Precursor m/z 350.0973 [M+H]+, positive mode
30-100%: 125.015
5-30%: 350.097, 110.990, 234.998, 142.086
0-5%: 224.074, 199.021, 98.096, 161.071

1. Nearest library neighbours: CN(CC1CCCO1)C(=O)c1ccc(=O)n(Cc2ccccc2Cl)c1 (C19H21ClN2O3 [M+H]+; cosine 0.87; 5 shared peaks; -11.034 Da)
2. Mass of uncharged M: 349.0903
3. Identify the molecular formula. C18H20ClNO2S
4. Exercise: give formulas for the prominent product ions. 224.074 C11H14NO2S+; 142.086 C7H12NO2+; 125.015 C7H6Cl+; 110.990 C5H3OS+
5. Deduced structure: C(OCC1CCN(C(=O)c2ccsc2)CC1)c1ccc(Cl)cc1
6. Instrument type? Orbitrap ID-X
7. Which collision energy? NCE 20%
